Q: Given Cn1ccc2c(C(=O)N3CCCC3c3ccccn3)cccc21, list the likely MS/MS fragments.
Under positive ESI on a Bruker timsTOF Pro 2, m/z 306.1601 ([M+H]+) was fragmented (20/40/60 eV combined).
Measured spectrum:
peak_mz|Int.
77.0389|78
103.0549|148
128.0503|45
130.0660|554
158.0610|1000
306.1606|141
